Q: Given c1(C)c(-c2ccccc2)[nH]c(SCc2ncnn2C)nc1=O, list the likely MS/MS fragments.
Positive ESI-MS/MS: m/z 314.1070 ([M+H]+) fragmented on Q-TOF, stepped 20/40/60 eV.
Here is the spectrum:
BEGIN PEAKS
- 96.0564	35.9 <C4H6N3+>
- 115.0547	3.3
- 117.0703	4.1
- 128.0284	5.6 <C4H6N3S+>
- 158.0610	2.4
- 160.0762	2.2
- 187.0875	7.7 <C11H11N2O+>
- 224.0825	2.1
- 224.1053	2.2
- 225.0949	3.2
- 226.0980	7.8
- 231.0595	14.8 <C12H11N2OS+>
- 253.1102	13.5
- 280.1199	13.4
- 281.1278	55.2
- 314.1076	100.0 <C15H16N5OS+>
END PEAKS
